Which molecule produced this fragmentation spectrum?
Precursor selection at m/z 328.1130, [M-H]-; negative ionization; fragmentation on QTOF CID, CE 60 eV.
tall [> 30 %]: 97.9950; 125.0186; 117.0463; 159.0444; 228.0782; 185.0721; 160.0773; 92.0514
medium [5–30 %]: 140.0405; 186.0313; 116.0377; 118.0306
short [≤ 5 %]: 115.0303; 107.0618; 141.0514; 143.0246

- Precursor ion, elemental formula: C17H18N3O2S-
- m/z 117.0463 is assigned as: C7H5N2-
- What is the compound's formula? C17H19N3O2S
- Functional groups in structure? amide; benzene ring; thiazole
- Give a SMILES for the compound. CC(C)c1cnc(NC(=O)c2ccc(NC(=O)C3CC3)cc2)s1
